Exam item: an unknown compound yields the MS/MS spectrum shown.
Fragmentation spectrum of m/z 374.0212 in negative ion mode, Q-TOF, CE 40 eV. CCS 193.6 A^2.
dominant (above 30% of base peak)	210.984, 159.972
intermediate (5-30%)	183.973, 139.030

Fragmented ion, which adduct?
[M-H]-
Calculate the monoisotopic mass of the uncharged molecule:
375.0290
Report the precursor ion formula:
C16H10Cl2N5O2-
Major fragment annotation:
210.984 C9H5Cl2N2-, 139.030 C9H3N2-
Assign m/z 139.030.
C9H3N2-
What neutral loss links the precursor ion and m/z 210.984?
C7H5N3O2
Formula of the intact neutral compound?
C16H11Cl2N5O2
RDBE:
13
Moieties:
amide; benzene ring; pyridine; pyrazole; aryl chloride
In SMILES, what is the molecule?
NC(=O)c1cccc(NC(=O)c2ccn(-c3ccc(Cl)c(Cl)c3)n2)n1
